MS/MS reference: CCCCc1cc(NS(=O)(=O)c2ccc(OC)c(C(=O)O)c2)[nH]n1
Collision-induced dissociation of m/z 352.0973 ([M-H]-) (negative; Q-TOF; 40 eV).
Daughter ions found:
[105.035,6] [C7H5O-] [107.051,68] [C7H7O-] [121.030,13] [C7H5O2-] [137.095,10] [138.104,100] [C7H12N3-] [139.994,17] [C4H2N3OS-] [141.001,21] [C6H5O2S-] [171.012,91] [C7H7O3S-]
CCS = 184.5
